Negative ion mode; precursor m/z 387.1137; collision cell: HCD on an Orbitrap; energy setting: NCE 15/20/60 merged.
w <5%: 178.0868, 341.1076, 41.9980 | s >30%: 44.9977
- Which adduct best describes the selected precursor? [M+HCOO]-
- Candidate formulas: C17H18N4O2S (+1.3 ppm), C14H16F2N4O4 (+4.5 ppm), C14H17ClF2N6 (-4.8 ppm); 34 CHNOPSFCl formulas within 5 ppm
- Neutral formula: C17H18N4O2S
- Parent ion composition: C18H19N4O4S-
- Peak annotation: 178.0868 C10H12NO2-
- Determine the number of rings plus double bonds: 11
- Best-matching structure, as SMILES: CC(C)Oc1ccc(C(=O)NCc2cn(-c3ccsc3)nn2)cc1
